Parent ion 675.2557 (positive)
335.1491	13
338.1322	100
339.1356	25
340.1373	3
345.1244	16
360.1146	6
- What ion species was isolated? [2M+H]+
- Anyone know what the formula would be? C16H17F2N3O3
- Which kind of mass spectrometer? Bruker timsTOF Pro 2
- Energy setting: 20 eV
- CCS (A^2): 262.8
